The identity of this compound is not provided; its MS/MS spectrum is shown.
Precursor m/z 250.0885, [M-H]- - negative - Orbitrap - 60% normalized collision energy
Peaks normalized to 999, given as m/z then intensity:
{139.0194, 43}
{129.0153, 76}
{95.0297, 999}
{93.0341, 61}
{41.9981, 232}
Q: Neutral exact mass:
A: 251.0958
Q: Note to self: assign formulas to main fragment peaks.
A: 95.0297 C6H4F-; 93.0341 C6H5O-; 41.9981 CNO-
Q: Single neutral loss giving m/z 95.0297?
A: C7H9NO3
Q: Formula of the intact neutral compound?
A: C13H14FNO3
Q: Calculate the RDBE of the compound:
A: 7
Q: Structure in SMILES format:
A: O=C(O)C1CCCN(C(=O)c2ccc(F)cc2)C1
